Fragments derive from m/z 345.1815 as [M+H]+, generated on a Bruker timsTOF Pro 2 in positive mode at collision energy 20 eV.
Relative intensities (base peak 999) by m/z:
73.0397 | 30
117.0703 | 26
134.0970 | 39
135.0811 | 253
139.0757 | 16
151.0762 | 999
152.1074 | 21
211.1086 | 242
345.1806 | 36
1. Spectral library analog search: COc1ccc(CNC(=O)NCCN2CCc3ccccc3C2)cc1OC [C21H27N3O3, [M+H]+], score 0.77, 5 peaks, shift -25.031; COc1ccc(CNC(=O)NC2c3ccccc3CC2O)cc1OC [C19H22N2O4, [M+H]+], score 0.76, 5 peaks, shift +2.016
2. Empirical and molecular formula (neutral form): C19H24N2O4
3. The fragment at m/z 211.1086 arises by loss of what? C9H10O
4. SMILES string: COc1ccc(CNC(=O)NC(C)(CO)c2ccccc2)cc1OC
